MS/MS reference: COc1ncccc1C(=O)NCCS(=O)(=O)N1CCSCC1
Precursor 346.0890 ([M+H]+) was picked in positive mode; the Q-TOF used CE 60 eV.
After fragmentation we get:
78.0338   0.73 (C5H4N+)
80.0488   0.31 (C5H6N+)
93.0443   0.31 (C5H5N2+)
94.0288   0.22 (C5H4NO+)
106.0292   0.13 (C6H4NO+)
108.0445   0.35 (C6H6NO+)
121.0396   0.77 (C6H5N2O+)
122.0233   0.32 (C6H4NO2+)
122.0604   0.21
123.0691   0.14
135.0550   0.22 (C7H7N2O+)
136.0395   1.00 (C7H6NO2+)
